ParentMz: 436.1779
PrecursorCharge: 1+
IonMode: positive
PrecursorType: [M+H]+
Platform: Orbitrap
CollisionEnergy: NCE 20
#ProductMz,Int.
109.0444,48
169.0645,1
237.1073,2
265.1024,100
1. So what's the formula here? C23H22FN5O3
2. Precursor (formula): C23H23FN5O3+
3. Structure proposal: Nc1nonc1C(=O)NCCNCc1c(OCc2ccccc2F)ccc2ccccc12
